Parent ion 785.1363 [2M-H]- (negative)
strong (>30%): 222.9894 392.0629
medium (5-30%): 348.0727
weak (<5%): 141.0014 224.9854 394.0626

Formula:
C18H19NO5S2
Determine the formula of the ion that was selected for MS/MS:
C36H37N2O10S4-
Determine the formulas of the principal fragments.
392.0629 C18H18NO5S2-; 222.9894 C10H7O2S2-
What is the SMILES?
CC1C(C(=O)O)CCCN1C(=O)c1ccc(S(=O)(=O)c2ccccc2)s1
Which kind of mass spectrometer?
Bruker timsTOF Pro 2
Collision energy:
20/40/60 eV combined
Collision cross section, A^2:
254.5
